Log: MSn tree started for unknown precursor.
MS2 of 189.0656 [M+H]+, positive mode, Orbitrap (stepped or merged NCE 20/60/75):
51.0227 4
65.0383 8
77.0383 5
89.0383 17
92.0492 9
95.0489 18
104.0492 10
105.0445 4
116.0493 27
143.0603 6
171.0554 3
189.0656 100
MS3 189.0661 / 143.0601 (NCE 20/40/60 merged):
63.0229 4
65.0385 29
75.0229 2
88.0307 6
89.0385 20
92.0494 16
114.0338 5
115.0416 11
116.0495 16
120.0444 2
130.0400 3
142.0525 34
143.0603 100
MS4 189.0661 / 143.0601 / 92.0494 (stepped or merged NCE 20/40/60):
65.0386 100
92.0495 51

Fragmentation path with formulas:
C10H9N2O2+, minus CH2O2 gives C9H7N2+, minus C3HN gives C6H6N+
Proposed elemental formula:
C10H8N2O2
Proposed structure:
O=C(O)c1cn(-c2ccccc2)cn1
